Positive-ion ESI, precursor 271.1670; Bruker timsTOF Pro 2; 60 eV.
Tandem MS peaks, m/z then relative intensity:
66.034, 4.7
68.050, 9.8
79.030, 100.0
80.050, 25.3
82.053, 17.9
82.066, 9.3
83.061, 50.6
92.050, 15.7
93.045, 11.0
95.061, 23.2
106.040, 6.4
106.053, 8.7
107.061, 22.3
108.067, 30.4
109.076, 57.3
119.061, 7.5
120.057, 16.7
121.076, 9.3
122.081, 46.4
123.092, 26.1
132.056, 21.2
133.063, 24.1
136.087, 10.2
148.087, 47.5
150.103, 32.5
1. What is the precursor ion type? [M+H]+
2. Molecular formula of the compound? C14H18N6
3. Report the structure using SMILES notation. Cc1cc(N2CCN(c3cnccn3)CC2)nc(C)n1
